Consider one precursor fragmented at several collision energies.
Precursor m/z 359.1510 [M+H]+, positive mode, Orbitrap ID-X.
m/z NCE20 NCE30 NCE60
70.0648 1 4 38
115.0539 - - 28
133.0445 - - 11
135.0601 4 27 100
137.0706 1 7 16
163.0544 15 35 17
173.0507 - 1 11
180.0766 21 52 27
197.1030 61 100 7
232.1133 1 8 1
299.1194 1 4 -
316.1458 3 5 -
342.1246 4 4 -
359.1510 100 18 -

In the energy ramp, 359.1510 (C18H20FN4O3+) starts as the base peak and 135.0601 (C9H8F+) ends as it.
Q: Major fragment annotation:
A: 197.1030 C8H13N4O2+, 180.0766 C8H10N3O2+, 135.0601 C9H8F+, 133.0445 C9H6F+, 115.0539 C9H7+, 70.0648 C4H8N+
Q: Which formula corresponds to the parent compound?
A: C18H19FN4O3
Q: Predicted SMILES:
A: O=C(CC=Cc1ccccc1F)NC1CCN(c2cc(=O)[nH]c(=O)[nH]2)C1
